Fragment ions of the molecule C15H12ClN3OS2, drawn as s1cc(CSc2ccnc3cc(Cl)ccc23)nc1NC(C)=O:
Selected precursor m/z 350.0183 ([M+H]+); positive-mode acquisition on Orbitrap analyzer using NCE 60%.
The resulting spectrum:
above 30% of base peak: 113.016
5-30%: 70.995, 155.027, 195.998
below 5%: 43.018, 68.049, 69.044, 86.005, 96.044
